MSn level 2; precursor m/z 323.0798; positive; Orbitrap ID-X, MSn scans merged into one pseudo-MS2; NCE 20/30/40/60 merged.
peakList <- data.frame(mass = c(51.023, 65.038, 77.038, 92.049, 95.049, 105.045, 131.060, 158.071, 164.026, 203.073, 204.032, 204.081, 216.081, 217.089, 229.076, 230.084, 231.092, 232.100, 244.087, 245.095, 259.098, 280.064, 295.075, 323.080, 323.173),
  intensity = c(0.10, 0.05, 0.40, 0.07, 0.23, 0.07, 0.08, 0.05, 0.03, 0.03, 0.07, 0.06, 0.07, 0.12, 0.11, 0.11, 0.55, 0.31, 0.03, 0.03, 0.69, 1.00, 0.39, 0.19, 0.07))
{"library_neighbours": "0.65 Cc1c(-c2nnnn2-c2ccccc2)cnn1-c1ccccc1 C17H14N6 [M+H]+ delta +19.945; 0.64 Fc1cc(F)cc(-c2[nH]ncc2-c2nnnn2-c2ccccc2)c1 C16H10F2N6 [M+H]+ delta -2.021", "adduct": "[M+H]+", "neutral_mass": "322.0734", "formula": "C16H11ClN6", "diagnostic_ions": "77.038 = phenyl", "groups": "benzene ring; pyrazole; aryl chloride", "name": "5-[5-(2-chlorophenyl)-1H-pyrazol-4-yl]-1-phenyl-1H-tetraazole", "smiles": "c1n[nH]c(-c2ccccc2Cl)c1-c1nnnn1-c1ccccc1"}
